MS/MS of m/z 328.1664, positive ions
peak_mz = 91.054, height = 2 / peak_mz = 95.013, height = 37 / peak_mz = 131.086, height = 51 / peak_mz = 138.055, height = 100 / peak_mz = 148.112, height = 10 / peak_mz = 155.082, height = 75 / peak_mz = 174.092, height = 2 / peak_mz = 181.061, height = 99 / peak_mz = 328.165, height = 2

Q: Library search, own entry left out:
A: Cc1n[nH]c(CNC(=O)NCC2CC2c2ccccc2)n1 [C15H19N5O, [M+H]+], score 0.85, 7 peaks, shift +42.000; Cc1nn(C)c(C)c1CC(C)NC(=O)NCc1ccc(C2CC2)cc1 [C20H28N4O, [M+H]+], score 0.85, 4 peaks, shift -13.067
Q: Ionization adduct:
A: [M+H]+
Q: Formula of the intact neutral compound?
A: C18H21N3O3
Q: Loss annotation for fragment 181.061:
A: C10H13N
Q: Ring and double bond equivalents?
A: 10
Q: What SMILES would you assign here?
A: O=C(NCCNC(=O)c1ccco1)NCC1CC1c1ccccc1
Q: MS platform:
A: Bruker timsTOF Pro 2
Q: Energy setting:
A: 20 eV
Q: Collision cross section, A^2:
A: 179.8
